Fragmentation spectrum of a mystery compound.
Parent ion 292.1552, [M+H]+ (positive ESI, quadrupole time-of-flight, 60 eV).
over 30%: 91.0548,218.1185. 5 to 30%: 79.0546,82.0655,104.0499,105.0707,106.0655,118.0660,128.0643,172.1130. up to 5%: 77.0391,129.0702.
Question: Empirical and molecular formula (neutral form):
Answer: C16H21NO4
Question: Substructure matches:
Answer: carboxylic acid; amide; benzene ring; piperidine
Question: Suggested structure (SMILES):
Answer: CCOC(C(=O)N1CCC(C(=O)O)CC1)c1ccccc1
Question: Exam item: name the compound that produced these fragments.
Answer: 1-(2-ethoxy-2-phenylacetyl)piperidine-4-carboxylic acid
